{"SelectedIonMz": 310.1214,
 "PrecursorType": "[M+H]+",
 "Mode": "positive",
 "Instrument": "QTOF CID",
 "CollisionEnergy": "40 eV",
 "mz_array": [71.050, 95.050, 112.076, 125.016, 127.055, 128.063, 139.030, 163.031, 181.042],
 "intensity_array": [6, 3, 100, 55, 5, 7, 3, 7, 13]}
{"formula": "C16H20ClNO3", "smiles": "O=C(O)CC1CC(NC(=O)CCCc2ccc(Cl)cc2)C1"}
